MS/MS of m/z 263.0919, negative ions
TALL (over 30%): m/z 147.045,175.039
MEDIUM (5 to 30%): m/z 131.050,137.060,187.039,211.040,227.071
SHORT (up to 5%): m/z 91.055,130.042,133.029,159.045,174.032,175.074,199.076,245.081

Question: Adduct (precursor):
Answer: [M-H]-
Question: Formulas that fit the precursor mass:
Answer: C9H17ClN4O3 (+1.0 ppm), C8H17N4O4P (+1.6 ppm), C14H16O5 (-2.3 ppm); 11 CHNOPSFCl formulas within 5 ppm
Question: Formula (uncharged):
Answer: C14H16O5
Question: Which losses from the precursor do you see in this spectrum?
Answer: H2O (water) to 245.081; H4O2 (two waters) to 227.071
Question: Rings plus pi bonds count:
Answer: 7
Question: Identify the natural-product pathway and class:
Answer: Shikimates and Phenylpropanoids; Coumarins
Question: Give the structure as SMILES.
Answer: c1c(CC(O)C(C)(C)O)c(O)cc2oc(=O)ccc12
Question: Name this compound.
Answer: (+)-Peusedanol
Question: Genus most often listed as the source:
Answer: Peucedanum
Question: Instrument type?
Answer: Orbitrap ID-X
Question: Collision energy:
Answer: NCE 60%
